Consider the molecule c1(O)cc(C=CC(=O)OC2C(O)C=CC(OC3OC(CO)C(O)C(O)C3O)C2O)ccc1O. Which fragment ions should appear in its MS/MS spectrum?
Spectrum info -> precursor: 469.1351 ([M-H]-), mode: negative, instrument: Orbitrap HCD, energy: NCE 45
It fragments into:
179.0349   100 = C9H7O4-, 135.0452   92 = C8H7O2-
161.0245   39 = C9H5O3-, 127.0401   4 = C6H7O3-
134.0375   3 = C8H6O2-, 109.0296   3 = C6H5O2-
133.0297   2 = C8H5O2-
